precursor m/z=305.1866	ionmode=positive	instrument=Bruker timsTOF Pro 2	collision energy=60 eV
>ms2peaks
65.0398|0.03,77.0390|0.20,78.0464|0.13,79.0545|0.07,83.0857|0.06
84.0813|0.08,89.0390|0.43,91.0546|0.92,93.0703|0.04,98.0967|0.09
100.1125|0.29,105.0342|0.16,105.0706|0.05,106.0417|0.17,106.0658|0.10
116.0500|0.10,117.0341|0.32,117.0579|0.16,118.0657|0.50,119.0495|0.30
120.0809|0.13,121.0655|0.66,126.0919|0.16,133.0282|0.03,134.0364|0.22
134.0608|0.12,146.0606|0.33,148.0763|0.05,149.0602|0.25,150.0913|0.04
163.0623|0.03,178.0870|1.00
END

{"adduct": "[M+H]+", "formula": "C17H24N2O3", "smiles": "COC(=O)c1ccc(C)c(NCC(=O)N2CCCC(C)C2)c1"}
